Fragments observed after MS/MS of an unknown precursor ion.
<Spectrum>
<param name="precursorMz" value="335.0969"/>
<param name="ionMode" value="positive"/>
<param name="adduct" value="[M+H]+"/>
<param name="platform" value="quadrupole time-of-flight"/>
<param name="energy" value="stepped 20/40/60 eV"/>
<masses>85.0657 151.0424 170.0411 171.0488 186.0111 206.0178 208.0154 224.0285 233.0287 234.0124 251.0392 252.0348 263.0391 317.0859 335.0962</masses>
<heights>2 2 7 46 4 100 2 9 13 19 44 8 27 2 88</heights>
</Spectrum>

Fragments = 263.0391 C13H9ClFN2O+, 251.0392 C12H9ClFN2O+, 234.0124 C12H6ClFNO+, 233.0287 C12H7ClFN2+, 206.0178 C11H6ClFN+, 171.0488 C11H6FN+, 170.0411 C11H5FN+
Formula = C17H16ClFN2O2
Rdbe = 10
Groups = amide, benzene ring, pyridine, aryl fluoride, aryl chloride
Smiles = O=C(NC1CCOCC1)c1ccc(-c2c(F)cccc2Cl)cn1
